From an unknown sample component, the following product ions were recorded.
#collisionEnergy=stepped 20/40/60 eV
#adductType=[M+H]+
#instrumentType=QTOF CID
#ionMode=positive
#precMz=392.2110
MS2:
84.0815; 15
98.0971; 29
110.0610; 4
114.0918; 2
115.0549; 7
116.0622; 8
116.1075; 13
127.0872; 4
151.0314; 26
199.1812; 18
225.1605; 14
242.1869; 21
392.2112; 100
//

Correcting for [M+H]+, the parent compound comes out at 392.2110 - 1.0073 = 391.2037 Da.
Mass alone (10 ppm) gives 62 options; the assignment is C21H30ClN3O2, error +2.7 ppm, RDBE 8.
Explained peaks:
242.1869 C12H24N3O2+, loss of C9H7Cl
199.1812 C11H23N2O+, loss of C10H8ClNO
151.0314 C9H8Cl+, loss of C12H23N3O2
98.0971 C6H12N+, loss of C15H19ClN2O2
84.0815 C5H10N+, loss of C16H21ClN2O2; tetrahydropyridinium (piperidine type)
Identified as O=C(NC1CCc2c(Cl)cccc21)N1CCC(OCCN2CCCC2)CC1 (molecular formula C21H30ClN3O2).
